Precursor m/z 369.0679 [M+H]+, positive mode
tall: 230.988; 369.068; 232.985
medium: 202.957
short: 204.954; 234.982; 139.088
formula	C16H17ClN2O4S
smiles	CCS(=O)(=O)c1ccc(Cl)cc1C(=O)N(C)c1ccc(OC)nc1
instrument	Bruker timsTOF Pro 2
collision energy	20 eV
ccs	183.6
